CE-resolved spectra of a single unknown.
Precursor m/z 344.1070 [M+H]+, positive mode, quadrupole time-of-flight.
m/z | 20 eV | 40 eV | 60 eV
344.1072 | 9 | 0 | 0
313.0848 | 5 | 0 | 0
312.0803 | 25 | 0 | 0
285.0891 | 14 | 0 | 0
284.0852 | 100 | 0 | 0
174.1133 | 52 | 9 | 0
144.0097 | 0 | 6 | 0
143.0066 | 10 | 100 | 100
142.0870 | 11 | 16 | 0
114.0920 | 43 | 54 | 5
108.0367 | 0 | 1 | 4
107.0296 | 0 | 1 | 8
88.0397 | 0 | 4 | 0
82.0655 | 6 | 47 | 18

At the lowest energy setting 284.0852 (C14H16ClFNO2+) is the base peak; at the highest, 143.0066 (C7H5ClF+) is.
fragments: 312.0803 C15H16ClFNO3+, 284.0852 C14H16ClFNO2+, 174.1133 C8H16NO3+, 143.0066 C7H5ClF+, 142.0870 C7H12NO2+, 114.0920 C6H12NO+, 82.0655 C5H8N+
formula: C16H19ClFNO4
smiles: C1(C(=O)OC)CC(OC)CCN1C(=O)Cc1c(F)cccc1Cl
name: methyl 1-[2-(2-chloro-6-fluorophenyl)acetyl]-4-methoxypiperidine-2-carboxylate
